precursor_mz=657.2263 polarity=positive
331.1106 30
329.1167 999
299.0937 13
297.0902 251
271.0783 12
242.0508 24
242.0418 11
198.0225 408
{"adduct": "[2M+H]+", "formula": "C14H20N2O5S", "precursor_ion": "C28H41N4O10S2+", "smiles": "CNS(=O)(=O)c1ccc(C(=O)N2CCOC(COC)C2)cc1", "name": "4-[2-(methoxymethyl)morpholine-4-carbonyl]-N-methylbenzene-1-sulfonamide", "instrument": "Bruker timsTOF Pro 2", "collision_energy": "40 eV", "ccs": "249.3"}
